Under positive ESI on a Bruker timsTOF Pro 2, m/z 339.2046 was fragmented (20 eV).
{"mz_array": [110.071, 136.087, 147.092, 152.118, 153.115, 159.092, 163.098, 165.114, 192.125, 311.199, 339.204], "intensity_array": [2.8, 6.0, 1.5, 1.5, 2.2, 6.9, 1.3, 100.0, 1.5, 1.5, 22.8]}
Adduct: [M+H]+
Candidate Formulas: C19H25F3N2 (+1.0 ppm), C14H23FN8O (-1.7 ppm), C17H22N8 (+1.7 ppm), C13H27FN4O5 (+2.3 ppm), C18H27FN2O3 (-9.6 ppm); 29 CHNOPSFCl formulas within 10 ppm
Formula: C17H22N8
Fragments: 165.114 C8H13N4+; 136.087 C7H10N3+
Smiles: Cc1nc2n(n1)CC(NCc1nnnn1-c1c(C)cccc1C)CC2
